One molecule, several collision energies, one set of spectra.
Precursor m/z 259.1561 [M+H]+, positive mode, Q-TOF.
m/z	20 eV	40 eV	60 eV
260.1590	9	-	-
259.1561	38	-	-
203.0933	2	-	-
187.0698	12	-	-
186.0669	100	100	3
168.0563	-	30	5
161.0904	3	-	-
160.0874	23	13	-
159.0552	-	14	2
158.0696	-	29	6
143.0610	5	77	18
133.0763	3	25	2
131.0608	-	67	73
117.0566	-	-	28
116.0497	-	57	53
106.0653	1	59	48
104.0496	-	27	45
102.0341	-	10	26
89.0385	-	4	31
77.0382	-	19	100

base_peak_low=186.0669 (C10H8N3O+); base_peak_high=77.0382 (C6H5+)
Which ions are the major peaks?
186.0669 C10H8N3O+, 168.0563 C10H6N3+, 160.0874 C9H10N3+, 143.0610 C9H7N2+, 77.0382 C6H5+
Elemental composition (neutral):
C14H18N4O
Deduced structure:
CCC(C)NC(=O)Nc1cnn(-c2ccccc2)c1
